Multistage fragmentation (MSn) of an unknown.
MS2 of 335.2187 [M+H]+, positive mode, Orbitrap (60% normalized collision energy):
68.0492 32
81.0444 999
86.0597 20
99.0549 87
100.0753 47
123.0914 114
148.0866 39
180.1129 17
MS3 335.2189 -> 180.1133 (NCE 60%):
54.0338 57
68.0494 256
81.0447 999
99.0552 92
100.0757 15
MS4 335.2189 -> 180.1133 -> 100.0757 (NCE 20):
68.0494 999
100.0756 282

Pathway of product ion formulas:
C16H27N6O2+ -(C7H13N3O)-> C9H14N3O+ -(C4H4N2)-> C5H10NO+
Formula: C16H26N6O2. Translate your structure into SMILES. n1(CC)c(C2CC(OC)CN2Cc2ccnn2C(C)C)n[nH]c1=O.
